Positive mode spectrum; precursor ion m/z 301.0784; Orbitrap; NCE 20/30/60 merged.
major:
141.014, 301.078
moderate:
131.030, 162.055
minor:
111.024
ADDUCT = [M+H]+
CANDIDATE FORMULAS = C16H10F2N2O2 (+0.3 ppm), C10H16Cl2F2N4 (-2.9 ppm), C13H11F3N2O3 (-3.5 ppm), C19H9FN2O (+4.1 ppm), C8H17FN4O3S2 (-5.0 ppm); 31 CHNOPSFCl formulas within 5 ppm
FORMULA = C16H10F2N2O2
FRAGMENTS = 141.014 C7H3F2O+
RDBE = 12
SMILES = c1(C(=O)Nc2nc(-c3ccccc3)co2)ccc(F)cc1F
